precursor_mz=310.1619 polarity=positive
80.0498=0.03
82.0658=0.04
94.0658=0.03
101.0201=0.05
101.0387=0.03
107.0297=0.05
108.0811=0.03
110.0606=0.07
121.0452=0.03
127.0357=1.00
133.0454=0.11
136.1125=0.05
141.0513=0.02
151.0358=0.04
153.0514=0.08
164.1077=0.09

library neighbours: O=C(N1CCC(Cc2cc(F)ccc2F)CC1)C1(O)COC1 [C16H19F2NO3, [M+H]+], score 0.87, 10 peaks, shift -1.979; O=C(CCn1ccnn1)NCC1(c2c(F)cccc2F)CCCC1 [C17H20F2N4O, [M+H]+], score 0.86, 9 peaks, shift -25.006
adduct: [M+H]+
formula: C17H21F2NO2
smiles: O=C(N1CCC(Cc2cc(F)ccc2F)CC1)C1(CO)CC1
instrument: Bruker timsTOF Pro 2
collision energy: 60 eV
ccs: 175.7
